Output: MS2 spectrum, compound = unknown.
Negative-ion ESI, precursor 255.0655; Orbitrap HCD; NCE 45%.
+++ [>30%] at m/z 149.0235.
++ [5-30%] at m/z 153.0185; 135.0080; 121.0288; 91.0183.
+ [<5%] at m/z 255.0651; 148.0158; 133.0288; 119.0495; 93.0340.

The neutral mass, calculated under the [M-H]- assumption, is 255.0655 + 1.0073 = 256.0728 Da.
Formula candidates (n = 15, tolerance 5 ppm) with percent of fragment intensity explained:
C9H13N4O3P +1.0 ppm, 94%
C13H14F2OS -2.2 ppm, 94%
C8H9FN6O3 +3.0 ppm, 94%
C15H12O4 -3.1 ppm, 100%
Fragment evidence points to C15H12O4; deviation -3.1 ppm, 10 rings plus double bonds.
My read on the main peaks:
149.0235 C8H5O3-, loss of C7H6O
135.0080 C7H3O3-, loss of C8H8O
121.0288 C7H5O2-, loss of C8H6O2
91.0183 C6H3O-, loss of C9H8O3
Proposed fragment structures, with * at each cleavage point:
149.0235 *COc1cc(O)ccc1C(*)=O
135.0080 *Oc1cc(O)ccc1C(*)=O
91.0183 *c1ccc(O)cc1
Biosynthetic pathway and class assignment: Shikimates and Phenylpropanoids; Isoflavonoids
Known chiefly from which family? Fabaceae
Conclusion: s-dihydrodaidzein, C15H12O4, C1(=O)c2ccc(O)cc2OCC1c1ccc(O)cc1.
